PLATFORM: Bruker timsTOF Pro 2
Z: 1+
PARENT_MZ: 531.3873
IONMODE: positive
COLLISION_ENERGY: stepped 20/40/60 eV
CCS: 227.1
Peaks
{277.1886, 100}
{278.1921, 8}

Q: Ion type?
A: [2M+Na]+
Q: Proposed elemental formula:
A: C14H26N2O2
Q: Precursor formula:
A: C28H52N4NaO4+
